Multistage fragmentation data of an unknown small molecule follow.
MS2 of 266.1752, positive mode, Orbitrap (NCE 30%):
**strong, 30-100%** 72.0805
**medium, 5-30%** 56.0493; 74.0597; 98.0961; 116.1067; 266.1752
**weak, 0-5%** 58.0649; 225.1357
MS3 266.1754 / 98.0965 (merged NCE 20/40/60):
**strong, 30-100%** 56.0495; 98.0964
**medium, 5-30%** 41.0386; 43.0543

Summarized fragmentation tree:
C15H24NO3+, minus C9H12O3 gives C6H12N+
{"adduct": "[M+H]+", "formula": "C15H23NO3", "class": "Benzenoids / Phenol ethers", "smiles": "C=CCOc1ccccc1OCC(O)CNC(C)C", "name": "oxprenolol"}
